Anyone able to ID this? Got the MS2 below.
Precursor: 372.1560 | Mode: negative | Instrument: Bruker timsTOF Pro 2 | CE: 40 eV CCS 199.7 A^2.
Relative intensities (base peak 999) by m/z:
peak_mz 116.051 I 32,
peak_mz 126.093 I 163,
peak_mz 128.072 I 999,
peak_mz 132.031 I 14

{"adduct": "[M-H]-", "formula": "C19H23N3O5", "smiles": "c1(CCCC(=O)N2CCCC(C(=O)O)C2)nc(-c2ccc(OC)cc2)no1"}
